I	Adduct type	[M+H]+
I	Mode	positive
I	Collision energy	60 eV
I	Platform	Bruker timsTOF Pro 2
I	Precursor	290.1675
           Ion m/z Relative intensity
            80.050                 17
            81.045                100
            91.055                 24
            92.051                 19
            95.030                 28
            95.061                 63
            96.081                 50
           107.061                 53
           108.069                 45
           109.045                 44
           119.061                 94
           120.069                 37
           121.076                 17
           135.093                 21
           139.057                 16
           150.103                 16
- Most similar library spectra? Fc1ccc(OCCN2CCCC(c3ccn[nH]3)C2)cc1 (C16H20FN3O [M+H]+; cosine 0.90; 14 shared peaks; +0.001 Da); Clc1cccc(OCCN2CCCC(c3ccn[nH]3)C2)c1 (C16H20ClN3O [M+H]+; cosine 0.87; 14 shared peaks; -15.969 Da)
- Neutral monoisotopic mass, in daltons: 289.1590
- Elemental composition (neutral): C16H20FN3O
- Please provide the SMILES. Fc1cccc(OCCN2CCCC(c3ccn[nH]3)C2)c1
